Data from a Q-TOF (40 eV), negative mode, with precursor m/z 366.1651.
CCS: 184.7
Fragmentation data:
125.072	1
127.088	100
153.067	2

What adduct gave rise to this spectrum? [M+HCOO]-
Neutral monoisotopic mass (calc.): 321.1664
Possible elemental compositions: C15H26F2NO2P (-0.1 ppm), C14H22F3N3O2 (+1.5 ppm), C11H24ClN7O2 (-3.4 ppm); 27 CHNOPSFCl formulas within 10 ppm
What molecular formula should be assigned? C14H22F3N3O2
Interpreted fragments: 127.088 C6H11N2O-
Neutral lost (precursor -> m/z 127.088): C9H12F3NO3
Q: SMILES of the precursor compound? O=C(CNC(=O)NC1CCC(C(F)(F)F)CC1)NCC1CC1
